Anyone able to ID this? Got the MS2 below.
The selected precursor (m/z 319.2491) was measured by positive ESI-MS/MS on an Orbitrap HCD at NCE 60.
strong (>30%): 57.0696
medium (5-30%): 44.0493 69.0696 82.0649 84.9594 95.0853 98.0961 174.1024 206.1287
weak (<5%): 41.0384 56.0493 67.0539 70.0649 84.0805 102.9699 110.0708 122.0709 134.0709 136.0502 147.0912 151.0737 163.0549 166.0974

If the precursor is [M+H]+, then M = 319.2491 - 1.0073 = 318.2418 Da.
For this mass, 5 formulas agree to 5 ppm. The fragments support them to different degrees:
C18H30N4O -0.4 ppm, 89%
C18H38S2 +1.0 ppm, 52%
C17H34O5 +3.8 ppm, 52%
C15H31FN4O2 -4.0 ppm, 73%
C11H27FN10 +4.4 ppm, 74%
The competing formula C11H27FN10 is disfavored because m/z 206.1287, explained by C18H30N4O as C11H16N3O+, is not a subformula ion of it.
Top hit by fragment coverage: C18H30N4O [-0.4 ppm, RDBE 6]
Taking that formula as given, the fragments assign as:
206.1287 C11H16N3O+, loss of C7H15N
174.1024 C10H12N3+, loss of C8H19NO
98.0961 C6H12N+, loss of C12H19N3O
82.0649 C5H8N+, loss of C13H23N3O
69.0696 C5H9+, loss of C13H22N4O
57.0696 C4H9+, loss of C14H22N4O; butyl cation
44.0493 C2H6N+, loss of C16H25N3O
Formula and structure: C18H30N4O; CC(C)(C)C(=O)N1CCCC(Cn2cc(C3CCCC3)nn2)C1
Spatial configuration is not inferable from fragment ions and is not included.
